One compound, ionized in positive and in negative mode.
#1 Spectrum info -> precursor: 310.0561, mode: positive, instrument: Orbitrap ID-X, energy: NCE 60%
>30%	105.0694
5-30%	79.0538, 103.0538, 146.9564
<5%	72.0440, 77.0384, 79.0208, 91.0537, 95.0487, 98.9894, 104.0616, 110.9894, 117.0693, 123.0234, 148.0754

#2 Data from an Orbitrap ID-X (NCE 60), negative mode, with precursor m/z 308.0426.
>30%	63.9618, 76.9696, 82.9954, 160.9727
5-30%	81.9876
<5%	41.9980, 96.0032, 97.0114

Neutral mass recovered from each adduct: 309.0488 from 310.0561 as [M+H]+, 309.0499 from 308.0426 as [M-H]-.
1. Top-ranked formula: C14H15NO3S2
2. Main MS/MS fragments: from the [M-H]- precursor, 82.9954 C4H3S-; 81.9876 C4H2S-; 76.9696 CHO2S-; 63.9618 O2S-
3. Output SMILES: O=C(CS(=O)(=O)c1cccs1)NCCc1ccccc1
